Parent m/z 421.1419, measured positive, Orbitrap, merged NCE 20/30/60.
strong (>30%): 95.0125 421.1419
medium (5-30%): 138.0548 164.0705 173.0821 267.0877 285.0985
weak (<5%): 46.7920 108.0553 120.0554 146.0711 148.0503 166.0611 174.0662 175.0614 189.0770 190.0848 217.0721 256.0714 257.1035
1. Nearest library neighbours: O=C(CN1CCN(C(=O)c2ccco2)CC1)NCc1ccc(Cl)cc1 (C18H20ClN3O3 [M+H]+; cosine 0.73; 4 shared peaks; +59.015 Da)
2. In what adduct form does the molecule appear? [M+H]+
3. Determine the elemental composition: C21H17FN6O3
4. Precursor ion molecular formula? C21H18FN6O3+
5. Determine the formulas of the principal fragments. 189.0770 C9H9N4O+; 173.0821 C9H9N4+; 164.0705 C9H10NO2+; 138.0548 C7H8NO2+; 95.0125 C5H3O2+
6. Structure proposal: O=C(c1ccco1)N1CCN(c2ncncc2-c2nc(-c3ccccc3F)no2)CC1
